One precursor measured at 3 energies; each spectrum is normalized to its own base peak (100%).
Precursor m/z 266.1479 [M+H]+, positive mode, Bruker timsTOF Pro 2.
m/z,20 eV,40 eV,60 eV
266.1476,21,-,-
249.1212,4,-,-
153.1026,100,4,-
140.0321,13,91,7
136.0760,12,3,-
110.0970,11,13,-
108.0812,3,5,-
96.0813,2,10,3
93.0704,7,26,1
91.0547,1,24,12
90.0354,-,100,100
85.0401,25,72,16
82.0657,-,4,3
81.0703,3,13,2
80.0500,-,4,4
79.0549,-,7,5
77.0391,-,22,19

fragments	153.1026 C8H13N2O+; 140.0321 C4H5F3NO+; 136.0760 C8H10NO+; 110.0970 C7H12N+; 96.0813 C6H10N+; 93.0704 C7H9+; 91.0547 C7H7+; 85.0401 C3H5N2O+
formula	C11H18F3N3O
smiles	CN(CC(F)(F)F)C(=O)N1CC(N)C2(CCC2)C1
